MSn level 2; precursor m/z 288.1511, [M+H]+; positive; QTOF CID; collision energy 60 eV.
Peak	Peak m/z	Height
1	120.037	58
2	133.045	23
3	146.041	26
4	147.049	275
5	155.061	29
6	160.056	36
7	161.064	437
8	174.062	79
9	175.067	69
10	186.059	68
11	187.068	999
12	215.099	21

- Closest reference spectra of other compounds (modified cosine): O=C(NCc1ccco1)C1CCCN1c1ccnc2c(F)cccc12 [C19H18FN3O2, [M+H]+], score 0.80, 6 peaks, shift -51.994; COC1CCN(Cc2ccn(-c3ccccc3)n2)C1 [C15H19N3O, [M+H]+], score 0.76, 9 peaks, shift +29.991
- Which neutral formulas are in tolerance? C8H20ClF2N7 (+0.5 ppm), C16H18FN3O (+1.5 ppm), C11H18F5N3 (+6.0 ppm); 17 CHNOPSFCl formulas within 10 ppm
- Assigned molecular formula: C16H18FN3O
- Give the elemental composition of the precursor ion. C16H19FN3O+
- State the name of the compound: 1-(7-fluoroquinolin-4-yl)-N,N-dimethylpyrrolidine-2-carboxamide
- Enter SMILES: CN(C)C(=O)C1CCCN1c1ccnc2cc(F)ccc12
